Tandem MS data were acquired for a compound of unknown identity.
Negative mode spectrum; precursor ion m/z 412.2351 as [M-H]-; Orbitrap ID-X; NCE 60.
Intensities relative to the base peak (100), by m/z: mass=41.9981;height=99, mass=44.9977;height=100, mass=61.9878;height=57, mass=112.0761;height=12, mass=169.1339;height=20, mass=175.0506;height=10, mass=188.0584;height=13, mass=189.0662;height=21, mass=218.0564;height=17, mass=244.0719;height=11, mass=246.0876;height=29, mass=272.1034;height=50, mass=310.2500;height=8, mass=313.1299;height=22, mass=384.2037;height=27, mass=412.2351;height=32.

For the [M-H]- case the neutral comes to 412.2351 + 1.0073 = 413.2424 Da.
5 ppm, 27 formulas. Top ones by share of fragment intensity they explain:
C22H31N5O3 -0.8 ppm, 98%
C13H33FN9O3P -1.0 ppm, 82%
C18H35F3N3O2P +1.2 ppm, 82%
C14H33ClFN9O2 -1.5 ppm, 80%
C16H32N9O2P +1.7 ppm, 87%
C22H31N5O3 (-0.8 ppm, RDBE 10) gives the best fit to the product ions.
With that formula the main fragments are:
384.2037 C20H26N5O3-, loss of ethylene (C2H4)
313.1299 C16H17N4O3-, loss of C6H13N
272.1034 C14H14N3O3-, loss of C8H16N2
246.0876 C12H12N3O3-, loss of C10H18N2
218.0564 C10H8N3O3-, loss of C12H22N2
189.0662 C10H9N2O2-, loss of C12H21N3O
169.1339 C9H17N2O-, loss of C13H13N3O2
112.0761 C6H10NO-, loss of C16H20N4O2
41.9981 CNO-, loss of C21H30N4O2; cyanate
Possible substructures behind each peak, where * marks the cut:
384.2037 *n1c(=O)[nH]c2cc(C(=O)N(C)C3CCN(C4CCN(C)CC4)C3)ccc2c1=O
313.1299 *N1CCC(N(C)C(=O)c2ccc3c(=O)n(CC)c(=O)[nH]c3c2)C1
246.0876 *N(C)C(=O)c1ccc2c(=O)n(CC)c(=O)[nH]c2c1
218.0564 *N(C)C(=O)c1ccc2c(=O)n(*)c(=O)[nH]c2c1
The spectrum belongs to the C22H31N5O3 compound CCn1c(=O)[nH]c2cc(C(=O)N(C)C3CCN(C4CCN(C)CC4)C3)ccc2c1=O.
